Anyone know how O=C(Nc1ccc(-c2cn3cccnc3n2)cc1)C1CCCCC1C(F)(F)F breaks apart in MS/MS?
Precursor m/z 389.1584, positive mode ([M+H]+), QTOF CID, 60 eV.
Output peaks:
big peaks, over 30%: 183.0798 210.0908 211.0978. mid-size peaks, 5 to 30%: 106.0653 107.0493 109.0451 111.0607 131.0666 185.0809 194.0717 195.0764 209.0827 212.0825 237.0772 389.1573. small peaks, up to 5%: 251.0934.
Ion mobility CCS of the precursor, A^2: 198.1
